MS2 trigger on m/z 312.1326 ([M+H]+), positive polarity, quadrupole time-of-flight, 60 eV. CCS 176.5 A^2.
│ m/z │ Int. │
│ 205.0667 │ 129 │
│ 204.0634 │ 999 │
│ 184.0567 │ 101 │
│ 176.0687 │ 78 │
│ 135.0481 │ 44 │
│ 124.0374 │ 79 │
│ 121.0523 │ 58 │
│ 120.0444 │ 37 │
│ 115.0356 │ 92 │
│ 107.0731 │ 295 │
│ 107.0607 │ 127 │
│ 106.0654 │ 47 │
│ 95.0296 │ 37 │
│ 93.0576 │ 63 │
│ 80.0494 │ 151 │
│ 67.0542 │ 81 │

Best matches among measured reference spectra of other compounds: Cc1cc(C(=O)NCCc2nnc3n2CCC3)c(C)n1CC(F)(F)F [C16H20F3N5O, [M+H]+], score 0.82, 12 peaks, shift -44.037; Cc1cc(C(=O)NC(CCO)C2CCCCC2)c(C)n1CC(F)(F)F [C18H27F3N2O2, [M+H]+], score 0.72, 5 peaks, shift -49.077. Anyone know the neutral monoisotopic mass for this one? 311.1245. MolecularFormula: C15H16F3N3O. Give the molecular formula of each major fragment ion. 204.0634 C9H9F3NO+, 107.0731 C7H9N+, 80.0494 C5H6N+. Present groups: amide; pyridine; trifluoromethyl. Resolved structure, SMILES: Cc1cc(C(=O)NCc2ccncc2)c(C)n1CC(F)(F)F.
